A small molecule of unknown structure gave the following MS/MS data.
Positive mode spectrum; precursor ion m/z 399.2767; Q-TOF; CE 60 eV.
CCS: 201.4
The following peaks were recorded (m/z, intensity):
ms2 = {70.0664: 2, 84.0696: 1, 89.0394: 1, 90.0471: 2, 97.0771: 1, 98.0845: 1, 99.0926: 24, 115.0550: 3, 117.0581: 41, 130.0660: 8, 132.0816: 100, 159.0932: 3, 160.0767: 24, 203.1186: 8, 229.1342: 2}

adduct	[M+H]+
precursor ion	C23H35N4O2+
fragments	203.1186 C12H15N2O+, 160.0767 C10H10NO+, 132.0816 C9H10N+, 130.0660 C9H8N+, 117.0581 C8H7N+, 99.0926 C5H11N2+
formula	C23H34N4O2
smiles	CC1CCC(NC(=O)CN2CCN(C(=O)C3CCCc4cccnc43)CC2)CC1
name	N-(4-methylcyclohexyl)-2-[4-(5,6,7,8-tetrahydroquinoline-8-carbonyl)piperazin-1-yl]acetamide
